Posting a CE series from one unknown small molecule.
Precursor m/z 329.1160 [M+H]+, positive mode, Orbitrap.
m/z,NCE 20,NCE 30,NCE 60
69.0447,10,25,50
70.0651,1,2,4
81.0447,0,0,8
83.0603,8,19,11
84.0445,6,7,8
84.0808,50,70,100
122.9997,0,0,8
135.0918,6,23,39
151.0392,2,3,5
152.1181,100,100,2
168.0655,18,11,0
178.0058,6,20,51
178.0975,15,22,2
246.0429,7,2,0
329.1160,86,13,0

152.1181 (C8H14N3+) rules the low-energy spectrum, and 84.0808 (C5H10N+) rules the high-energy one.
Provide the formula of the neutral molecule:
C17H17ClN4O
Inferred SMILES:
C1CCCC(c2ncc[nH]2)N1C(=O)c1cc2cc(Cl)ccc2[nH]1
